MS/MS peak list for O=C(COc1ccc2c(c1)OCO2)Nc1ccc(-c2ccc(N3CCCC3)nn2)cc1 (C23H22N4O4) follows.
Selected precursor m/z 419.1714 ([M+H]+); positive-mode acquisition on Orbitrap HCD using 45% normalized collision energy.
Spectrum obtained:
# W below 5%
241.1448 [C14H17N4+]
# M 5-30%
239.1416 240.1369 419.1709 [C23H23N4O4+]
# S above 30% of base peak
281.1396 [C16H17N4O+]
